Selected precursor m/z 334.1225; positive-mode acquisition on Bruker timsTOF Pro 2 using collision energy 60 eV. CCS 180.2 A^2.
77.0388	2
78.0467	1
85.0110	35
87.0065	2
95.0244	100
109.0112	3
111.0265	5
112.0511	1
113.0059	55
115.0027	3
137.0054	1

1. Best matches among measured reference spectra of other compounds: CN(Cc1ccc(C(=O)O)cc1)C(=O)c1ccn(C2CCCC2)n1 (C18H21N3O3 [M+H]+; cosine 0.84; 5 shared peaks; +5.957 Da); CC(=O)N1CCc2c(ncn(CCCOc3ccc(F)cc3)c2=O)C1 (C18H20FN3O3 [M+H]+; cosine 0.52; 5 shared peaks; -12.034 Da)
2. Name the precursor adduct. [M+H]+
3. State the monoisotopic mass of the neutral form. 333.1147
4. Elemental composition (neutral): C16H19N3O3S
5. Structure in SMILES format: C1CCCC1n1nccc1C(=O)NC(CC(=O)O)c1cccs1
